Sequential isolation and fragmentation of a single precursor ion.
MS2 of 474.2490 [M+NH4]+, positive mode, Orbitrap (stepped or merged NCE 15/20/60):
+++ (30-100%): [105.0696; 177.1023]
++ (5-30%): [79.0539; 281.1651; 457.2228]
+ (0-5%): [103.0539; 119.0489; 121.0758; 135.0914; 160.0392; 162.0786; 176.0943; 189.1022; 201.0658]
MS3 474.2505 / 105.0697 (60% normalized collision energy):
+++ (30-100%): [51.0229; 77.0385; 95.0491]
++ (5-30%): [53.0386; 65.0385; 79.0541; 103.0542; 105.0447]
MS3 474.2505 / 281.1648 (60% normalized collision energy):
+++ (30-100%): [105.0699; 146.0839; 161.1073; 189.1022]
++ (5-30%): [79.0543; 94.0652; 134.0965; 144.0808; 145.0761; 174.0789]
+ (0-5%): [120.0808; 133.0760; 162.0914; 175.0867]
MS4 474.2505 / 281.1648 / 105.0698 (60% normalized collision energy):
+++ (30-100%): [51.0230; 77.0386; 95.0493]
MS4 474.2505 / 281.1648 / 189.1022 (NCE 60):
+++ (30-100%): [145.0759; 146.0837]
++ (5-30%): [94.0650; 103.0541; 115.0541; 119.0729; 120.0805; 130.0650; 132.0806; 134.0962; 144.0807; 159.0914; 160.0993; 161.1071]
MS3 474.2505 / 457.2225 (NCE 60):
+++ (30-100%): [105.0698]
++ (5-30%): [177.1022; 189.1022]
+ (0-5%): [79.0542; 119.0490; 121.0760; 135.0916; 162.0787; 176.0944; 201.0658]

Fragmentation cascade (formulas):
C27H32N5O3+, minus C19H23N5O3 gives C8H9+
C27H32N5O3+, minus H3N gives C27H29N4O3+
FORMULA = C27H28N4O3
SMILES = Cc1ccc(CNC(=O)c2cccc(CNC(=O)Nc3ccc4c(c3)CCC(=O)N4C)c2)cc1
